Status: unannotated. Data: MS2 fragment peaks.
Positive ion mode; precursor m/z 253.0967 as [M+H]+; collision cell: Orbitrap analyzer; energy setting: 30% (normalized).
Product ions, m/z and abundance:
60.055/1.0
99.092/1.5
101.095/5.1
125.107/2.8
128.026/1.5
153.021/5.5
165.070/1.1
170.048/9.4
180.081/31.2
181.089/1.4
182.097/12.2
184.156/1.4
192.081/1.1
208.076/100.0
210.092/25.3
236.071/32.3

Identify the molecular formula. C15H12N2O2
Proper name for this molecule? Oxcarbazepine
Tentative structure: NC(=O)N1c2ccccc2CC(=O)c2ccccc21
